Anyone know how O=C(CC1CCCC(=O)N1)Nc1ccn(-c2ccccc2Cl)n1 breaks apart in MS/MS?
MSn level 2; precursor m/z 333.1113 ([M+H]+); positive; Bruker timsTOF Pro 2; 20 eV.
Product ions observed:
**intense** 194.049; 236.059; 333.112
**moderate** 98.060; 140.071; 218.049
**faint** 315.102
CCS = 172.9
